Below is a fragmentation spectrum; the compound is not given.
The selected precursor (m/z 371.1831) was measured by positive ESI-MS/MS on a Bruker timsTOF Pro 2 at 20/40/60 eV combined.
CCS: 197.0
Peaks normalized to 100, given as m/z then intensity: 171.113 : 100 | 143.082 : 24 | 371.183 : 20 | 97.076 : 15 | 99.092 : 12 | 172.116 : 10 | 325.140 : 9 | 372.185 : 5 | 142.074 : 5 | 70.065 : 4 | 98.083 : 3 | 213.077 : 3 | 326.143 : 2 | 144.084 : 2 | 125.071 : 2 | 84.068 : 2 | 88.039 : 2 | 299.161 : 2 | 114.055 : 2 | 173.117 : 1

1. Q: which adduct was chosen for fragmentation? [M+H]+
2. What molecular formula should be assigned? C18H22N6O3
3. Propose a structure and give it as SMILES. CCOC(=O)N1CCN(Cc2nnc3n(C)c(=O)c4ccccc4n23)CC1
4. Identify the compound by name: ethyl 4-({4-methyl-5-oxo-4H,5H-[1,2,4]triazolo[4,3-a]quinazolin-1-yl}methyl)piperazine-1-carboxylate
